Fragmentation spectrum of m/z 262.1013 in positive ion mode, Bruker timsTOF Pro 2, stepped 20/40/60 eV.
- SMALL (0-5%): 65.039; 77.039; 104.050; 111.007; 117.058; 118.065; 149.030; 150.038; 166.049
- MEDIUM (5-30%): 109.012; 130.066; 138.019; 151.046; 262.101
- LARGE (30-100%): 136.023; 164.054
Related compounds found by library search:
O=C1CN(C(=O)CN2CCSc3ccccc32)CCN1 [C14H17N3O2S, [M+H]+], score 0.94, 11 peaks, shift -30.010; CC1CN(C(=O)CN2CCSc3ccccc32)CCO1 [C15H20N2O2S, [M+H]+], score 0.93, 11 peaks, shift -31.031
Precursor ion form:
[M+H]+
Candidate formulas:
C7H14F3N3O4 (+1.5 ppm), C13H15N3OS (+1.7 ppm), C14H16NO2P (+8.3 ppm); 23 CHNOPSFCl formulas within 10 ppm
Proposed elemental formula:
C13H15N3OS
Formula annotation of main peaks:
164.054 C9H10NS+, 151.046 C8H9NS+, 149.030 C8H7NS+, 136.023 C7H6NS+, 130.066 C9H8N+, 109.012 C6H5S+, 77.039 C6H5+
Are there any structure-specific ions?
77.039 = phenyl
Resolved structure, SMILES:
N#CCCNC(=O)CN1CCSc2ccccc21
